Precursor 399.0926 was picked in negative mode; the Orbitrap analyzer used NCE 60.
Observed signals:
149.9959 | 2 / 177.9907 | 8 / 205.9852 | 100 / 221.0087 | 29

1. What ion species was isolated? [M-H]-
2. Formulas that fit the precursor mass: C10H23ClF2N4O6S (+1.0 ppm), C17H20O11 (-1.7 ppm), C12H19F6N2O4P (+3.0 ppm), C12H17FN10OS2 (-3.4 ppm), C15H20ClF3N2O5 (-3.5 ppm); 99 CHNOPSFCl formulas within 5 ppm
3. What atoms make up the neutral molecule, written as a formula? C17H20O11
4. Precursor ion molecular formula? C17H19O11-
5. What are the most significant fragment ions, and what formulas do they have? 221.0087 C10H5O6-
6. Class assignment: Coumarin glycosides
7. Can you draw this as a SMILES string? COc1c(OC2OC(CO)C(O)C(O)C2O)c(OC)c2oc(=O)ccc2c1O
8. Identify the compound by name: 5-Hydroxyisofraxidin 7-beta-D-Glucoside
